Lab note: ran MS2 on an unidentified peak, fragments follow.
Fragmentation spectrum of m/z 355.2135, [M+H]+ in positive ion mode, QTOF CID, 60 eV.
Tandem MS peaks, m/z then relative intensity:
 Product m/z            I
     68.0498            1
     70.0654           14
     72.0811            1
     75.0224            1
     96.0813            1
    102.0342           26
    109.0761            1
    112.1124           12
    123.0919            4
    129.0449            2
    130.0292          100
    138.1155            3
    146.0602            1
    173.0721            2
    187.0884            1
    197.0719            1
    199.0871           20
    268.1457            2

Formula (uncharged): C20H26N4O2. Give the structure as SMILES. N1(C(=O)c2ccccc2C#N)CCN(C2CCCN(C(C)C)C2=O)CC1.
